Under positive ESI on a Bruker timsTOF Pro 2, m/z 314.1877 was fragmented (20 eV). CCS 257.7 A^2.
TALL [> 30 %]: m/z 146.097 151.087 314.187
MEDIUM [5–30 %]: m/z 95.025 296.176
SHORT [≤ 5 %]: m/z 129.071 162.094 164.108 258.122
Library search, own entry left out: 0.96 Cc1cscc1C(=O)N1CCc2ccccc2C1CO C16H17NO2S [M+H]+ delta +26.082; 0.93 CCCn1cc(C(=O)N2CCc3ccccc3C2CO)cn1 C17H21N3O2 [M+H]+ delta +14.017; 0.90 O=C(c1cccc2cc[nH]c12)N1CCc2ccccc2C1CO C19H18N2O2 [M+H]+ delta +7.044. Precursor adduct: [M+H]+. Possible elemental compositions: C15H24FN3O3 (+0.8 ppm), C18H23N3O2 (+4.5 ppm), C15H27N3O2S (-6.3 ppm), C8H27N9S2 (-8.5 ppm); 26 CHNOPSFCl formulas within 10 ppm. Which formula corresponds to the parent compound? C18H23N3O2. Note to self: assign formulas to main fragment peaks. 296.176 C18H22N3O+; 151.087 C8H11N2O+; 146.097 C10H12N+; 95.025 C4H3N2O+. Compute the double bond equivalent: 9. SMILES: CC(C)Cn1cc(C(=O)N2CCc3ccccc3C2CO)cn1.
